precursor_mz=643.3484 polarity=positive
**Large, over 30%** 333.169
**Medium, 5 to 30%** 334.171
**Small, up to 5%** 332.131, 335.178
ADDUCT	[2M+Na]+
FORMULA	C18H22N4O
PRECURSOR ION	C36H44N8NaO2+
INSTRUMENT	Bruker timsTOF Pro 2
COLLISION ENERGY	40 eV
CCS	248.9
